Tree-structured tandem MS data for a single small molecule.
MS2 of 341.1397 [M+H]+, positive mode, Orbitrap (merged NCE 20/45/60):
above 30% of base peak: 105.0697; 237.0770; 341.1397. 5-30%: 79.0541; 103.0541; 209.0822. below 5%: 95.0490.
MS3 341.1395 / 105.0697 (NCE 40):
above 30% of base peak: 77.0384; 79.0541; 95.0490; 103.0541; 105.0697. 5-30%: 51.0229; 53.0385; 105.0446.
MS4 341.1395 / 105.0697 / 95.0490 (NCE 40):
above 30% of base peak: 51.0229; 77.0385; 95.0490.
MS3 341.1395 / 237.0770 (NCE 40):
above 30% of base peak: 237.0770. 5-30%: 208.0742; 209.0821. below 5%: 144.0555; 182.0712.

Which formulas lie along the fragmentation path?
C21H17N4O+, minus C13H8N4O gives C8H9+
C21H17N4O+, minus C8H8 gives C13H9N4O+
1. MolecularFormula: C21H16N4O
2. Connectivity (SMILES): c1ccc(CCn2c(-c3ccco3)nc3nc4ccccc4nc32)cc1
